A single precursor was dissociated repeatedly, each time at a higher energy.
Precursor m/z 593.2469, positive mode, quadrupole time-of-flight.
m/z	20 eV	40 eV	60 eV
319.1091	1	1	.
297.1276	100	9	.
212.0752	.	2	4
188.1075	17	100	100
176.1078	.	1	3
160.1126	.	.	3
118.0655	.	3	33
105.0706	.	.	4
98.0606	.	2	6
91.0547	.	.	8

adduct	[2M+H]+
formula	C14H20N2O3S
smiles	CCS(=O)(=O)NCc1ccc(CN2CCCC2=O)cc1
